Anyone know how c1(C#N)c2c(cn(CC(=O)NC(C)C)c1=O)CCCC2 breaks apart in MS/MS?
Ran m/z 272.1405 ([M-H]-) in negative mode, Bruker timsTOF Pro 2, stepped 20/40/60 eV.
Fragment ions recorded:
M/Z | RA
----- | -----
156.0322 | 0.036
157.0417 | 0.074
169.0404 | 0.109
171.0562 | 0.838
185.0722 | 0.180
187.0874 | 0.029
213.0671 | 0.098
272.1410 | 1.000
